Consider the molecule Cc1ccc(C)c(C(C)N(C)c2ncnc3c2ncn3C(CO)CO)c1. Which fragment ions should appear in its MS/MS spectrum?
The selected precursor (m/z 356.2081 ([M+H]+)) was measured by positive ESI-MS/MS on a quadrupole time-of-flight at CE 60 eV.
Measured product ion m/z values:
{"masses": [91.055, 94.041, 105.070, 115.055, 117.070, 118.077, 123.067, 131.086, 133.051, 133.102, 135.056, 150.078], "heights": [73, 103, 146, 49, 66, 43, 95, 90, 62, 207, 52, 999]}
CCS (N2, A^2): 185.3
